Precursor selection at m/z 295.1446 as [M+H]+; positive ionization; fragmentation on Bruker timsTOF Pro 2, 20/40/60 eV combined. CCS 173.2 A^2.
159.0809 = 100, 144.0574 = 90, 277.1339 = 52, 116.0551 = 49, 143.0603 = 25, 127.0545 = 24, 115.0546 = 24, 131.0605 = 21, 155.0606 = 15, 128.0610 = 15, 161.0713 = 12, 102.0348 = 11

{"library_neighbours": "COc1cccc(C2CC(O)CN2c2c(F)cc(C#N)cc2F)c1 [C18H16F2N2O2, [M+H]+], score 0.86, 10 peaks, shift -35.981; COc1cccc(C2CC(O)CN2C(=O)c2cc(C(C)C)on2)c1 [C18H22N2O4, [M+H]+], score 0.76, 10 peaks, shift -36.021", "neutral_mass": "294.1368", "formula": "C18H18N2O2", "fragments": "277.1339 C18H17N2O+; 159.0809 C11H11O+; 155.0606 C10H7N2+; 144.0574 C10H8O+; 143.0603 C9H7N2+; 131.0605 C8H7N2+; 127.0545 C10H7+; 115.0546 C9H7+", "rdbe": "11", "smiles": "COc1cccc(C2CC(O)CN2c2ccc(C#N)cc2)c1", "name": "4-[4-hydroxy-2-(3-methoxyphenyl)pyrrolidin-1-yl]benzonitrile"}
